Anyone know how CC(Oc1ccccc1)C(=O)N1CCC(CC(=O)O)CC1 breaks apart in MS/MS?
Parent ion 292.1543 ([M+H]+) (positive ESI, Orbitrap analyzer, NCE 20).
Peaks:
82.065 3 C5H8N+
121.065 66 C8H9O+
126.091 17 C7H12NO+
140.107 2 C8H14NO+
142.086 61 C7H12NO2+
144.102 69 C7H14NO2+
170.118 27 C9H16NO2+
198.113 15 C10H16NO3+
199.120 26 C10H17NO3+
292.155 100 C16H22NO4+
